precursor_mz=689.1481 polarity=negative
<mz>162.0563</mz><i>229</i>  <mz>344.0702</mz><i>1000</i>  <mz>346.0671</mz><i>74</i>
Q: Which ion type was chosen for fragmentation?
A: [2M-H]-
Q: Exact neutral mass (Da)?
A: 345.0768
Q: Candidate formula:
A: C18H16ClNO4
Q: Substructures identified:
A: carboxylic acid, amide, benzene ring, aryl chloride
Q: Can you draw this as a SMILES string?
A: O=C(O)CC(NC(=O)c1ccc2c(c1)CCO2)c1cccc(Cl)c1
Q: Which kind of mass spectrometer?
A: Bruker timsTOF Pro 2
Q: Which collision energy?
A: stepped 20/40/60 eV
Q: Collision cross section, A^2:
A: 246.8
